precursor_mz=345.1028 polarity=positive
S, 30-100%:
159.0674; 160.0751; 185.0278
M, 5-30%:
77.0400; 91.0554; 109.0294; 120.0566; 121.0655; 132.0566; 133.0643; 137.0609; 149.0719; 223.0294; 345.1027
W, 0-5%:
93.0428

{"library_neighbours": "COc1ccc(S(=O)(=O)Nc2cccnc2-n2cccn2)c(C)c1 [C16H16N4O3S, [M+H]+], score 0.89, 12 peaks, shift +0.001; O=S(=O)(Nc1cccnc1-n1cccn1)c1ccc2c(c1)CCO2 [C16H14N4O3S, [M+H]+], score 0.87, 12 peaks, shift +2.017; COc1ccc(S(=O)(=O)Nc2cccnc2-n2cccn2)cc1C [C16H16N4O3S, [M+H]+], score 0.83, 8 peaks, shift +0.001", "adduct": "[M+H]+", "formula": "C16H16N4O3S", "precursor_ion": "C16H17N4O3S+", "groups": "sulfonamide; benzene ring; pyridine; pyrazole", "smiles": "CCOc1ccc(S(=O)(=O)Nc2cccnc2-n2cccn2)cc1", "instrument": "Bruker timsTOF Pro 2", "collision_energy": "20/40/60 eV combined", "ccs": "175.6"}
